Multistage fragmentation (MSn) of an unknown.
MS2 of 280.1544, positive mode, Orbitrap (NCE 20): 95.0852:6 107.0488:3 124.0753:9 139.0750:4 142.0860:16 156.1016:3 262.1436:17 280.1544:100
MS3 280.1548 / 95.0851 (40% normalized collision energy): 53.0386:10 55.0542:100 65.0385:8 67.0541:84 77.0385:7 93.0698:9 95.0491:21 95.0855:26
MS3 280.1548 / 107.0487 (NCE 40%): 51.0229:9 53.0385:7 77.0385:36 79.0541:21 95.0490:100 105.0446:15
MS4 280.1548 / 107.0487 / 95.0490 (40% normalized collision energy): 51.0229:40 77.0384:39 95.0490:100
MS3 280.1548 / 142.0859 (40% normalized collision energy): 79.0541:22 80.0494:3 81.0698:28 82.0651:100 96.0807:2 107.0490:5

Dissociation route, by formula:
C15H22NO4+, minus C8H11NO4 gives C7H11+
C15H22NO4+, minus C8H15NO3 gives C7H7O+, minus C gives C6H7O+
C15H22NO4+, minus C8H10O2 gives C7H12NO2+
adduct: [M+H]+
formula: C15H21NO4
smiles: O=C(NC1CC=CCC1C(=O)O)C1CCC2CC1CO2
